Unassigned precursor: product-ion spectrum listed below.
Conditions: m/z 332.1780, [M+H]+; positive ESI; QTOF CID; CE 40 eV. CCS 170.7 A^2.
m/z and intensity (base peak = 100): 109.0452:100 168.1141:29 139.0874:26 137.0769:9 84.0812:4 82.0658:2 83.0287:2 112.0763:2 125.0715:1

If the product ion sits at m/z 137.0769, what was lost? C9H13N3O2. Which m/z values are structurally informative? 109.0452 = fluorobenzyl, 84.0812 = tetrahydropyridinium (piperidine type). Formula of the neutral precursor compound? C18H22FN3O2. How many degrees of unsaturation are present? 9. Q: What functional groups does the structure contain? amide, benzene ring, piperidine, aryl fluoride. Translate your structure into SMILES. Cc1noc(C2CCCN(C(=O)C(C)Cc3cccc(F)c3)C2)n1. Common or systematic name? 3-(3-fluorophenyl)-2-methyl-1-[3-(3-methyl-1,2,4-oxadiazol-5-yl)piperidin-1-yl]propan-1-one.
